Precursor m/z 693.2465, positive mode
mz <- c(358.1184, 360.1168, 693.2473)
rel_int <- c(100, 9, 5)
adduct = [2M+Na]+
neutral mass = 335.1288
formula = C18H22ClNO3
instrument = Bruker timsTOF Pro 2
collision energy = stepped 20/40/60 eV
ccs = 276.3
